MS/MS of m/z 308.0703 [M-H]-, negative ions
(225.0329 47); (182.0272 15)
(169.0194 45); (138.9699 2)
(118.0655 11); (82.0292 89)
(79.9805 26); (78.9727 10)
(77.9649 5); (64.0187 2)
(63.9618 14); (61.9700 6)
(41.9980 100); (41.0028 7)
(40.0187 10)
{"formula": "C13H15N3O4S", "precursor_ion": "C13H14N3O4S-", "diagnostic_ions": "41.9980 = cyanate", "smiles": "O=C(NCCc1ccc(S(N)(=O)=O)cc1)c1cc(C)on1", "instrument": "Orbitrap ID-X", "collision_energy": "NCE 60%"}
